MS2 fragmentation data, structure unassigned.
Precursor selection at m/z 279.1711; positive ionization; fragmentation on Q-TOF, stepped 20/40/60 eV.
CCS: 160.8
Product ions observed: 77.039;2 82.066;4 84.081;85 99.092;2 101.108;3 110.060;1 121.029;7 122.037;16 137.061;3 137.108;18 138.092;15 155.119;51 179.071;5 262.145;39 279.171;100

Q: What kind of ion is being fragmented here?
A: [M+H]+
Q: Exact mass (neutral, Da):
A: 278.1630
Q: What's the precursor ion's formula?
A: C15H23N2O3+
Q: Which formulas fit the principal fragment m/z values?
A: 262.145 C15H20NO3+, 155.119 C8H15N2O+, 84.081 C5H10N+
Q: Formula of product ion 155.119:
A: C8H15N2O+
Q: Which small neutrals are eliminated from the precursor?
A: H3N (ammonia) to 262.145
Q: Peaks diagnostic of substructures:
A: 84.081 = tetrahydropyridinium (piperidine type); 77.039 = phenyl
Q: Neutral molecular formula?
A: C15H22N2O3
Q: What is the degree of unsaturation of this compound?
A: 6
Q: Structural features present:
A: amide; methoxy; primary amine; benzene ring; piperidine
Q: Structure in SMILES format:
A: COc1ccccc1OCCC(=O)N1CCCC(N)C1
Q: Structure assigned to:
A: 1-(3-aminopiperidin-1-yl)-3-(2-methoxyphenoxy)propan-1-one
